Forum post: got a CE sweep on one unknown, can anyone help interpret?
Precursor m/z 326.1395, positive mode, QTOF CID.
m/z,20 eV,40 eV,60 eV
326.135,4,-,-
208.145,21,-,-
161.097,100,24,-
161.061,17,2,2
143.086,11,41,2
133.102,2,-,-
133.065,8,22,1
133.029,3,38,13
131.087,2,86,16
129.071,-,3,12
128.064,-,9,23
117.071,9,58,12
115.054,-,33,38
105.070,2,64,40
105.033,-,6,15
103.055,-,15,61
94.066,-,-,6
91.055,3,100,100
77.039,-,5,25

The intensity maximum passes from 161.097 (C11H13O+) at low energy to 91.055 (C7H7+) at high energy.
Precursor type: [M+H]+. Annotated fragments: 161.097 C11H13O+, 161.061 C10H9O2+, 143.086 C11H11+, 133.065 C9H9O+, 133.029 C8H5O2+, 131.087 C10H11+, 129.071 C10H9+, 128.064 C10H8+. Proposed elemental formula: C19H19NO4. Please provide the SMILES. O=C(O)c1cccc(NC(=O)C2(c3ccccc3)CCOCC2)c1. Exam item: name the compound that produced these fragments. 3-(4-phenyloxane-4-amido)benzoic acid.
